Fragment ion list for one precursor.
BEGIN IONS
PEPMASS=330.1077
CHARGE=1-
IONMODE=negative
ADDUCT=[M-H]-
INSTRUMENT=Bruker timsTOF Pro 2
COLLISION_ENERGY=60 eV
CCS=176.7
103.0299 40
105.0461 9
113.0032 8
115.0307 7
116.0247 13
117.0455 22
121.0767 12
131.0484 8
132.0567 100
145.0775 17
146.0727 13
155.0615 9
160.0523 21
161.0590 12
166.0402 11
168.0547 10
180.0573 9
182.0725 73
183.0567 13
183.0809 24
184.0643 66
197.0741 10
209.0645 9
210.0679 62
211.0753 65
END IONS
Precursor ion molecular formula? C14H15F3N3O3-. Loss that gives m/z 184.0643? C3H7F3NO2. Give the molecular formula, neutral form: C14H16F3N3O3. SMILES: CN(C)c1ccc(C(=O)N2CC(C(=O)O)C(C(F)(F)F)C2)cn1.
